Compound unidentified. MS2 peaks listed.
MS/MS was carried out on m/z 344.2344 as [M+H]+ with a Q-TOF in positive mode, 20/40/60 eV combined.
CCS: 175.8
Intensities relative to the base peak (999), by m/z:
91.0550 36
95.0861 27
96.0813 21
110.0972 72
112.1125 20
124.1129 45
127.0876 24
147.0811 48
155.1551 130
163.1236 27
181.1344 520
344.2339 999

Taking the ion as [M+H]+, the neutral mass is 344.2344 - 1.0073 = 343.2271 Da.
Got 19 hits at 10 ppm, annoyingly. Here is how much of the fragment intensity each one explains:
C17H30FN3O3 0.0 ppm, 95%
C20H29N3O2 +3.3 ppm, 100%
C15H30ClN7 +5.8 ppm, 44%
C17H33N3O2S -6.5 ppm, 95%
C13H26FN9O +7.8 ppm, 100%
Candidate C20H29N3O2 preferred (+3.3 ppm, RDBE 8); candidates such as C13H26FN9O achieve the same coverage only with more heteroatom kinds.
Subformula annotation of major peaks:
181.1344 C10H17N2O+, loss of C10H13NO
155.1551 C9H19N2+, loss of C11H11NO2
147.0811 C10H11O+, loss of C10H19N3O
124.1129 C8H14N+, loss of C12H16N2O2
110.0972 C7H12N+, loss of C13H18N2O2
91.0550 C7H7+, loss of C13H23N3O2; benzyl/tropylium
Result: N-[(3,4-dihydro-2H-1-benzopyran-4-yl)methyl]-6-methyl-decahydro-1,6-naphthyridine-1-carboxamide | C20H29N3O2 | CN1CCC2C(CCCN2C(=O)NCC2CCOc3ccccc32)C1
